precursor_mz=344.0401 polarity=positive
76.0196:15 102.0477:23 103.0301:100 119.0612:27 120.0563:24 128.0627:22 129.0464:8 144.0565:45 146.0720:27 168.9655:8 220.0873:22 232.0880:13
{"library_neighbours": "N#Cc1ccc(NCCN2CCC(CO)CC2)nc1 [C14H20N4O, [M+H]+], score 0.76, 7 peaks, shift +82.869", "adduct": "[M+H]+", "formula": "C16H14BrN3O", "precursor_ion": "C16H15BrN3O+", "fragments": "144.0565 C8H6N3+, 119.0612 C7H7N2+, 103.0301 C6H3N2+", "smiles": "N#Cc1ccc(N2CCOC(c3ccccc3Br)C2)nc1", "name": "6-[2-(2-bromophenyl)morpholin-4-yl]pyridine-3-carbonitrile", "instrument": "Bruker timsTOF Pro 2", "collision_energy": "60 eV", "ccs": "170.8"}
